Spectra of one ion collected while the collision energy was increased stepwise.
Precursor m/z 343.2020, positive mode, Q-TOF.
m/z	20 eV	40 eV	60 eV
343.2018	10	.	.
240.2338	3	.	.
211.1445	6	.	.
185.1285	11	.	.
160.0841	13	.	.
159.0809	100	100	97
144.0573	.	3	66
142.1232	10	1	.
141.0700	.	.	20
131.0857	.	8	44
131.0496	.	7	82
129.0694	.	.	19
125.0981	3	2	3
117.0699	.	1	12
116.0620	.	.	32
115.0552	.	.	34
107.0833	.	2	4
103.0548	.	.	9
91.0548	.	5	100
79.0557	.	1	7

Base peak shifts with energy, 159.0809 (C11H11O+) first, then 91.0548 (C7H7+) at the top of the ramp.
{"adduct": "[M+H]+", "fragments": "185.1285 C9H17N2O2+, 159.0809 C11H11O+, 144.0573 C10H8O+, 142.1232 C8H16NO+, 141.0700 C11H9+, 131.0857 C10H11+, 131.0496 C9H7O+, 129.0694 C10H9+", "formula": "C20H26N2O3", "smiles": "Cc1c(C(C)NC(=O)NC2CCCC3OCCC23)oc2ccccc12"}
